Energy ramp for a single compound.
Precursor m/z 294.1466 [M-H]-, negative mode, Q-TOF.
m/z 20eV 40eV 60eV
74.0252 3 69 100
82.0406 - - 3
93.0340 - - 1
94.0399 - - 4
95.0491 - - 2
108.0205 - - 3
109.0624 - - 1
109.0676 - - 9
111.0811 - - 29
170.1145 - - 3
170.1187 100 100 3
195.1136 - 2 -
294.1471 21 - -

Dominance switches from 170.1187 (C9H16NO2-) to 74.0252 (C2H4NO2-) across the collision energy range.
{"fragments": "170.1187 C9H16NO2-, 111.0811 C7H11O-, 74.0252 C2H4NO2-", "formula": "C14H21N3O4", "smiles": "CC1CCCC(OCC(=O)Nc2ccn(CC(=O)O)n2)C1"}
